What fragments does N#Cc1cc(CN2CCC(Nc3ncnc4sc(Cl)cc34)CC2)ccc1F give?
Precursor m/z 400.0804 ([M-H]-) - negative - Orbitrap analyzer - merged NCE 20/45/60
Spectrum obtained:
100.0188 | 22 [C7H2N-];
119.9784 | 73;
120.0251 | 77 [C7H3FN-];
120.9863 | 49;
134.0407 | 37 [C8H5FN-];
182.9790 | 24 [C7H4ClN2S-];
183.9737 | 404 [C6H3ClN3S-];
209.9894 | 120 [C8H5ClN3S-];
265.0314 | 50 [C11H10ClN4S-];
400.0789 | 1000 [C19H16ClFN5S-]
